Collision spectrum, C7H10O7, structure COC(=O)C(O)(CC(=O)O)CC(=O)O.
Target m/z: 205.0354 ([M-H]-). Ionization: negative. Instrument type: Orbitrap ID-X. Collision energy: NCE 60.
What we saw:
BIG PEAKS (>30%)	41.003 [C2HO-]	67.019 [C4H3O-]	87.008 [C3H3O3-]	111.008 [C5H3O3-]
MID-SIZE PEAKS (5-30%)	43.019 [C2H3O-]	57.034 [C3H5O-]	58.006 [C2H2O2-]	73.029 [C3H5O2-]
